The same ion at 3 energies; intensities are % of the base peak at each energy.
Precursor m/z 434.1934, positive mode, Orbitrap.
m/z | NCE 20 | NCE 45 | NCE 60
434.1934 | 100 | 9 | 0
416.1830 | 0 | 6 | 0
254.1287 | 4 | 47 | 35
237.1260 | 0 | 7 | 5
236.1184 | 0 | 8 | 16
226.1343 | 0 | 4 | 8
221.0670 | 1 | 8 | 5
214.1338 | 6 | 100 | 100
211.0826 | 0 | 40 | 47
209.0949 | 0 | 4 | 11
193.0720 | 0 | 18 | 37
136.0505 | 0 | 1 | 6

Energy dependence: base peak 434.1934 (C22H24N7O3+) at low CE -> 214.1338 (C13H16N3+) at high CE.
1. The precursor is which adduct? [M+H]+
2. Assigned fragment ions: 254.1287 C15H16N3O+, 236.1184 C15H14N3+, 214.1338 C13H16N3+, 193.0720 C8H9N4O2+
3. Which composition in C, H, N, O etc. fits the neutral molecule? C22H23N7O3
4. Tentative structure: c1(-c2cn3c(n2)CCCC3)ccccc1NC(=O)Cn1cnc2c1c(=O)n(C)c(=O)n2C
